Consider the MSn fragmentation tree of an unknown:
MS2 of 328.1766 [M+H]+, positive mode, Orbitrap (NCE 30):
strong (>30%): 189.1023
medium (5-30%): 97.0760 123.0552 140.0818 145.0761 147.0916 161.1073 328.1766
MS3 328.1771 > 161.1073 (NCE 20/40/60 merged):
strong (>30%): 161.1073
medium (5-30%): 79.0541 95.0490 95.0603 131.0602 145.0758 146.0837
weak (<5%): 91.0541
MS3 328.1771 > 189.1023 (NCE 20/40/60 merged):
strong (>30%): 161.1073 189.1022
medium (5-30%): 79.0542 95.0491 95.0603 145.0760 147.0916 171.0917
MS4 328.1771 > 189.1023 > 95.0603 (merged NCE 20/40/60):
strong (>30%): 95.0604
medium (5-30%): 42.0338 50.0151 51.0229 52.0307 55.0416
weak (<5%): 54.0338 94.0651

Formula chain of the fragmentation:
C17H22N5O2+ -(C7H9N3O2)-> C10H13N2+
C17H22N5O2+ -(C6H9N3O)-> C11H13N2O+ -(C6H6O)-> C5H7N2+
What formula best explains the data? C17H21N5O2. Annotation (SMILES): Cn1nccc1C12CCC(C1)C2C(=O)NCCc1cnc(=O)[nH]c1.
